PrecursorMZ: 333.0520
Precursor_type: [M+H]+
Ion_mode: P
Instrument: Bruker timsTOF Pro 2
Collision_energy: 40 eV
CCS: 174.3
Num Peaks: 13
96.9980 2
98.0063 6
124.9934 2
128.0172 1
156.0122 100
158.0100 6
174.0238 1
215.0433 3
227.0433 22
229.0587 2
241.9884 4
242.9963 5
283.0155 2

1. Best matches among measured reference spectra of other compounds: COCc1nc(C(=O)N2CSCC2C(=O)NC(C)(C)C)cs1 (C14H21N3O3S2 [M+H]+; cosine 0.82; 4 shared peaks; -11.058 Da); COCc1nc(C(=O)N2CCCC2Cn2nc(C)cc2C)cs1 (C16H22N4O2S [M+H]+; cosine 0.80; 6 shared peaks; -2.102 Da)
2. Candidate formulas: C13H11F3N2O3S (+1.4 ppm), C12H13ClF4O4 (+2.6 ppm), C18H9ClN4O (-5.3 ppm), C16H8N6OS (-10.0 ppm); 109 CHNOPSFCl formulas within 10 ppm
3. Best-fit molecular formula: C13H11F3N2O3S
4. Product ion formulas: 98.0063 C4H4NS+
5. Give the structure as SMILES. COCc1nc(C(=O)Nc2cc(C(F)(F)F)ccc2O)cs1
6. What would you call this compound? N-[2-hydroxy-5-(trifluoromethyl)phenyl]-2-(methoxymethyl)-1,3-thiazole-4-carboxamide
